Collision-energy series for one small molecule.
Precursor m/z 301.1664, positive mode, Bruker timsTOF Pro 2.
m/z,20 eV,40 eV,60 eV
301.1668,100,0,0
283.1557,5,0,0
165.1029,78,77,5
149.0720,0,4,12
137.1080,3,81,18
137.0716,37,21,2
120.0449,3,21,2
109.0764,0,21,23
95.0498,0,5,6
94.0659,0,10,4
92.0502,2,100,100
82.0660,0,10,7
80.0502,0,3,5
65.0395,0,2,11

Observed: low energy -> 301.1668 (C16H21N4O2+) base peak; high energy -> 92.0502 (C6H6N+) base peak.
Q: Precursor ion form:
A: [M+H]+
Q: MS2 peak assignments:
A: 165.1029 C9H13N2O+; 149.0720 C8H9N2O+; 137.1080 C8H13N2+; 137.0716 C7H9N2O+; 120.0449 C7H6NO+; 109.0764 C6H9N2+; 94.0659 C6H8N+; 92.0502 C6H6N+
Q: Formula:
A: C16H20N4O2
Q: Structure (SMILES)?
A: CCc1n[nH]c(=O)c(CNC(=O)c2cccc(C)n2)c1CC
